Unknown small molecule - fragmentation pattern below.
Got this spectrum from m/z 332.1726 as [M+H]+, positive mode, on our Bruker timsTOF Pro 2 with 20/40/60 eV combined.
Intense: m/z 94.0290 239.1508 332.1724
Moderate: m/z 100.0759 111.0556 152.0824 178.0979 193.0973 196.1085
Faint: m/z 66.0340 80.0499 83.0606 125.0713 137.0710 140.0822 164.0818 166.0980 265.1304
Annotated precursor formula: C16H22N5O3+
Annotated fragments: 239.1508 C11H19N4O2+, 196.1085 C9H14N3O2+, 193.0973 C10H13N2O2+, 178.0979 C9H12N3O+, 152.0824 C7H10N3O+, 111.0556 C5H7N2O+, 100.0759 C5H10NO+, 94.0290 C5H4NO+
Ion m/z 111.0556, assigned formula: C5H7N2O+
Do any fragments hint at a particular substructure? 100.0759 = methylene-morpholinium
Composition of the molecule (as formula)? C16H21N5O3
Give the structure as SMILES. C(=O)(c1cc[nH]c1)N1CCOC(CN(C)c2nccn(C)c2=O)C1
